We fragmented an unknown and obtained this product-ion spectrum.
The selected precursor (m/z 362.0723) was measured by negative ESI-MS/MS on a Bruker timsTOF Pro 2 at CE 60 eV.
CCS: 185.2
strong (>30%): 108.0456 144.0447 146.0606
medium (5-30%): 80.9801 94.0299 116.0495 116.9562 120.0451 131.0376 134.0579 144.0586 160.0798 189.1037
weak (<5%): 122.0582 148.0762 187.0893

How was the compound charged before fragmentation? [M-H]-. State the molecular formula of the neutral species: C17H18ClN3O2S. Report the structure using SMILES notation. O=C(NCc1ccc(Cl)s1)N1CC2CC(C1)c1cccc(=O)n1C2.
